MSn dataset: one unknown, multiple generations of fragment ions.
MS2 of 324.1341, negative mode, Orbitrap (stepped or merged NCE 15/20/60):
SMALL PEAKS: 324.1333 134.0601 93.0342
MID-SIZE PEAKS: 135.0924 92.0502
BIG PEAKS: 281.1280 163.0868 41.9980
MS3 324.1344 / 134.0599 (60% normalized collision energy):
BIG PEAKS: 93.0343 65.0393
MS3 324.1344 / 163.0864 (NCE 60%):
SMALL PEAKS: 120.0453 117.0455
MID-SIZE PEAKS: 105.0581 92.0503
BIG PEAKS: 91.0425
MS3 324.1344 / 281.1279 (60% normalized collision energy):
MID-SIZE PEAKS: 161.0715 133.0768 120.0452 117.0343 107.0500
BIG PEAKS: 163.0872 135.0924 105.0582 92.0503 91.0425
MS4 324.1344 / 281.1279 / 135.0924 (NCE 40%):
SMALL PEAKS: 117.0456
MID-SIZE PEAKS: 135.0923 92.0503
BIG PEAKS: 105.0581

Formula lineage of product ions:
C18H18N3O3-, minus C9H7NO2 gives C9H11N2O-
C18H18N3O3-, minus CHNO gives C17H17N2O2-, minus C9H6O2 gives C8H11N2-
Adduct	[M-H]-
Formula	C18H19N3O3
Smiles	CN(C)C(=O)c1cccc(NC(=O)NC2COc3ccccc32)c1
